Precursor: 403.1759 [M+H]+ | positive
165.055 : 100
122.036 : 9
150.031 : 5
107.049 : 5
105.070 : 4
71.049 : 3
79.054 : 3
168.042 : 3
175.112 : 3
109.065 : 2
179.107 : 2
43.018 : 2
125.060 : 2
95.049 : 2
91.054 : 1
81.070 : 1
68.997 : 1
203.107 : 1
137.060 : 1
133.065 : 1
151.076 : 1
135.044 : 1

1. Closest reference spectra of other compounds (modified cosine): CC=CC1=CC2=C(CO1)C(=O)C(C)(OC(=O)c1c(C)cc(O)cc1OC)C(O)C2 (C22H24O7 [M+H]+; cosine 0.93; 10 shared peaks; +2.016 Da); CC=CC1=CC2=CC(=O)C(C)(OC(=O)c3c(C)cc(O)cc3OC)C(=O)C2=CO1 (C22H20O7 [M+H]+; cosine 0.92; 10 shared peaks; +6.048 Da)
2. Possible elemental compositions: C23H30O2S2 (-0.2 ppm), C22H26O7 (+1.9 ppm), C14H31ClN4O5S (-4.3 ppm); 62 CHNOPSFCl formulas within 5 ppm
3. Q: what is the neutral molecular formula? C22H26O7
4. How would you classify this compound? Organoheterocyclic compounds / Azaphilones
5. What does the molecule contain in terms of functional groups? ester, ketone, phenol, alcohol, methoxy, benzene ring
6. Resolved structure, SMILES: CCCC1=CC2=C(CO1)C(=O)C(C)(O)C(OC(=O)c1c(C)cc(OC)cc1O)C2
7. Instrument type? Orbitrap ID-X
8. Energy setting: NCE 60
